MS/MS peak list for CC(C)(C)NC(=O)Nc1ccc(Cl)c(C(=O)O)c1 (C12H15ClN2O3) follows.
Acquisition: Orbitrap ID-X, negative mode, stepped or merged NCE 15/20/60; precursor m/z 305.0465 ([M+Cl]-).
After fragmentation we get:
126.0111, 6.1 (C6H5ClN-)
225.0792, 95.8 (C11H14ClN2O-)
269.0689, 100.0 (C12H14ClN2O3-)
